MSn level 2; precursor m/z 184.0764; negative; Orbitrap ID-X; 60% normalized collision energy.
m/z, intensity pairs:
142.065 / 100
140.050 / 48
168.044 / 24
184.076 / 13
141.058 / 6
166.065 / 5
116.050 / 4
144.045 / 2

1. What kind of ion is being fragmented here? [M-H]-
2. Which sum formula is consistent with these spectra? C12H11NO
3. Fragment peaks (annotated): 168.044 C11H6NO-; 166.065 C12H8N-; 142.065 C10H8N-; 141.058 C10H7N-; 140.050 C10H6N-
4. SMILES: CC(=O)C=Cc1c[nH]c2ccccc12
